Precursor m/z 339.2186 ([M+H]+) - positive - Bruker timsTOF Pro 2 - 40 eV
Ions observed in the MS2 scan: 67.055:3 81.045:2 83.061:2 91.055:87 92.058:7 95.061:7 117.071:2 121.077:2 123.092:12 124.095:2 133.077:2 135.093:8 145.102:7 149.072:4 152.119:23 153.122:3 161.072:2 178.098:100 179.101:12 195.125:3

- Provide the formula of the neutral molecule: C20H26N4O
- Name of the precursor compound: N-[cyclobutyl(phenyl)methyl]-3-(1H-imidazol-2-yl)piperidine-1-carboxamide
- Proposed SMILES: O=C(NC(c1ccccc1)C1CCC1)N1CCCC(c2ncc[nH]2)C1
